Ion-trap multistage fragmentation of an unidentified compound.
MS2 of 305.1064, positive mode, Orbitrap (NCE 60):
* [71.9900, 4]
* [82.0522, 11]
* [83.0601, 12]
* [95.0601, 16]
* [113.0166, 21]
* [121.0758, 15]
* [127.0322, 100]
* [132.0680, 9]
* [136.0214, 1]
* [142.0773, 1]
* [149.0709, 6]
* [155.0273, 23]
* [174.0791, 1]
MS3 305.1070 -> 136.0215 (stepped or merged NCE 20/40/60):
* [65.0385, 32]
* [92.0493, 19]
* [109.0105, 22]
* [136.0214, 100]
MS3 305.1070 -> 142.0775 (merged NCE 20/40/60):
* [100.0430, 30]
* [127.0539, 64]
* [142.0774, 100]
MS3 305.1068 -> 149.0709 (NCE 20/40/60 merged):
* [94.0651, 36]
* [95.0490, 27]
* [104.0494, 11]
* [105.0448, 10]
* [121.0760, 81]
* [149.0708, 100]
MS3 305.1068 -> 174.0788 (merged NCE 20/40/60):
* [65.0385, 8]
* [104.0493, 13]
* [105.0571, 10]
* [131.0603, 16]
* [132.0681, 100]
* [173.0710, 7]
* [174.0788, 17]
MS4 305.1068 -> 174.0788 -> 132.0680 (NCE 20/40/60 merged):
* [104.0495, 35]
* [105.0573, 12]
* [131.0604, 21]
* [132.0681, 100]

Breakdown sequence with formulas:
C14H17N4O2S+ -(C7H11N3O2)-> C7H6NS+
C14H17N4O2S+ -(C6H8N2OS)-> C8H9N2O+
C14H17N4O2S+ -(C4H7N2OS)-> C10H10N2O+ -(C2H2O)-> C8H8N2+
1. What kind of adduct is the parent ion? [M+H]+
2. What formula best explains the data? C14H16N4O2S
3. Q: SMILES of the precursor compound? CC(=O)Nc1ccc(NC(=O)CSc2nccn2C)cc1
